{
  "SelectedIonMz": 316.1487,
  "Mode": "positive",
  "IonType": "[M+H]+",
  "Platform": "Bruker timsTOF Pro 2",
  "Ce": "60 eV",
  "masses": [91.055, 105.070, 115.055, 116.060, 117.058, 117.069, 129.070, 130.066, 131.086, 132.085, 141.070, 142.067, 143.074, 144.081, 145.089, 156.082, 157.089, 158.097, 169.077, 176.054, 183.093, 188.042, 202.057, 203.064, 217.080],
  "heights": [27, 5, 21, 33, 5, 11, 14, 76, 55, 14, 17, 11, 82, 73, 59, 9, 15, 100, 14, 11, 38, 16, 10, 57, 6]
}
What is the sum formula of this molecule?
C17H21N3OS
For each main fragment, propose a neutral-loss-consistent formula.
217.080 C12H13N2S+, 203.064 C11H11N2S+, 202.057 C11H10N2S+, 188.042 C10H8N2S+, 169.077 C11H9N2+, 156.082 C11H10N+, 105.070 C8H9+, 91.055 C7H7+
Resolved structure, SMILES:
Cc1cc(C)cc(-n2ccnc2SCC(=O)N2CCCC2)c1
